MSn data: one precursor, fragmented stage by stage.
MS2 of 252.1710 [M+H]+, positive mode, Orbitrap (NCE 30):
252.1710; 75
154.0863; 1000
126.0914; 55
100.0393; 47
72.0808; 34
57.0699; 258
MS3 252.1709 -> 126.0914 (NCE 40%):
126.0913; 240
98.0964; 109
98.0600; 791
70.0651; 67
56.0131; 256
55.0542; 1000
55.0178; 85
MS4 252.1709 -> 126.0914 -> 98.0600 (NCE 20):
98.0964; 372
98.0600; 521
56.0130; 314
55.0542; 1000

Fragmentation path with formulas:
C13H22N3O2+ -(C6H10N2O)-> C7H12NO+ -(C2H4)-> C5H8NO+
Based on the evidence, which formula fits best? C13H21N3O2. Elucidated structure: CC(C)(C)c1noc(CCC(=O)N2CCCC2)n1.
